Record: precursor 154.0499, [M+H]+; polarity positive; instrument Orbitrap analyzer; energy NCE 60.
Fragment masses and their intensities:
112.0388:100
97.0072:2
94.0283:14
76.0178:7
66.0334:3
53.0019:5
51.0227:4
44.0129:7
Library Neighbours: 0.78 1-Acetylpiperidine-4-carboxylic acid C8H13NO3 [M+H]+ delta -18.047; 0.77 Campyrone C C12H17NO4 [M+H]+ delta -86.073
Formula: C7H7NO3
Fragments: 112.0388 C5H6NO2+; 94.0283 C5H4NO+; 76.0178 C5H2N+; 66.0334 C4H4N+
Rdbe: 5
Smiles: COC(=O)c1ccc(O)cn1
